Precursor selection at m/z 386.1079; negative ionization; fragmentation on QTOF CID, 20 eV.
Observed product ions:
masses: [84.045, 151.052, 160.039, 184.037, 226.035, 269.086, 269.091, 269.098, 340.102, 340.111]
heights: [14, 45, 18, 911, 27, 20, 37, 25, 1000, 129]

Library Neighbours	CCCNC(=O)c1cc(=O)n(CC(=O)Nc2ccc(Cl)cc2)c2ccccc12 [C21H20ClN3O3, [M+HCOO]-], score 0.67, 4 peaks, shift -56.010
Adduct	[M+HCOO]-
Neutral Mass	341.1100
Candidate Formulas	C14H14F3N5O2 (-0.8 ppm), C19H19NO3S (+3.3 ppm), C16H23NO3S2 (-6.6 ppm), C12H20FNO9 (-7.4 ppm), C8H16F5N5O4 (-7.5 ppm); 66 CHNOPSFCl formulas within 10 ppm
Formula	C14H14F3N5O2
Precursor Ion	C15H15F3N5O4-
Neutral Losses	CH2O2 (formic acid from the adduct) to 340.102
Groups	amide, benzene ring, trifluoromethyl
Smiles	NC(=O)CCCNC(=O)c1cn(-c2ccccc2C(F)(F)F)nn1
